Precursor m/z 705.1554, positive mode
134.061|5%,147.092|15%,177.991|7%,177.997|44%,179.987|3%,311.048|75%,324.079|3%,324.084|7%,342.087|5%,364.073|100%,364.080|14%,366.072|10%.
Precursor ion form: [2M+Na]+. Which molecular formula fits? C17H15N3O3S. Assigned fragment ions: 364.073 C17H15N3NaO3S+, 147.092 C9H11N2+, 134.061 C8H8NO+. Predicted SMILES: CNC(=O)c1ccc(C)c(NC(=O)c2csc(-c3ccoc3)n2)c1. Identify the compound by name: 2-(furan-3-yl)-N-[2-methyl-5-(methylcarbamoyl)phenyl]-1,3-thiazole-4-carboxamide. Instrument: Bruker timsTOF Pro 2. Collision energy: 60 eV. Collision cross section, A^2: 258.8.
